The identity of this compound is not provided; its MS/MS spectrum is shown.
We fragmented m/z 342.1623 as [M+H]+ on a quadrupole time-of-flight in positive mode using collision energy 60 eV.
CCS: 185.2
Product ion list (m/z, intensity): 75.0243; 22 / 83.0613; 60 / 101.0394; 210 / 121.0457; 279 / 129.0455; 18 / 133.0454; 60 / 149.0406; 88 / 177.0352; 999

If [M+H]+ is correct, the neutral compound is 342.1623 - 1.0073 = 341.1550 Da.
Of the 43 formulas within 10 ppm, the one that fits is C19H20FN3O2 (+3.1 ppm, RDBE 11).
How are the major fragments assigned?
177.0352 C10H6FO2+, loss of C9H15N3
149.0406 C9H6FO+, loss of C10H15N3O
133.0454 C9H6F+, loss of C10H15N3O2
121.0457 C8H6F+, loss of C11H15N3O2
83.0613 C4H7N2+, loss of C15H14FNO2
It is 1-(5-fluoro-3-methyl-1-benzofuran-2-carbonyl)-2-(1-methyl-1H-pyrazol-5-yl)piperidine, C19H20FN3O2; SMILES string c1cnn(C)c1C1CCCCN1C(=O)c1oc2ccc(F)cc2c1C.
